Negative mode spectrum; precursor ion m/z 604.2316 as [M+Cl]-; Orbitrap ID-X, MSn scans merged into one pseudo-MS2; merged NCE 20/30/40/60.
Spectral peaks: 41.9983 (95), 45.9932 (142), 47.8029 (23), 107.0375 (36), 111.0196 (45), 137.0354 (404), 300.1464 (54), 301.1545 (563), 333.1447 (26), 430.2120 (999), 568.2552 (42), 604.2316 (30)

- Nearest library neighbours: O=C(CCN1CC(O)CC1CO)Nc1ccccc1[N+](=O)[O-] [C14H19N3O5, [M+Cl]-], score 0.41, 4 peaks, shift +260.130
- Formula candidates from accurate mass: C26H40ClN5O7 (+1.0 ppm), C20H47Cl2FN7O2PS (+2.0 ppm), C32H35N5O5 (-2.8 ppm); 192 CHNOPSFCl formulas within 5 ppm
- What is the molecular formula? C32H35N5O5
- Determine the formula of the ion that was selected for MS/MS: C32H35ClN5O5-
- Structurally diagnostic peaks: 41.9983 = cyanate
- Which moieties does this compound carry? amide; methoxy; nitro; urea; benzene ring; indole
- Proposed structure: COc1ccc(C2(CNC(=O)C(Cc3c[nH]c4ccccc34)NC(=O)Nc3ccc([N+](=O)[O-])cc3)CCCCC2)cc1
- Exam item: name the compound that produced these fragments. ML-18
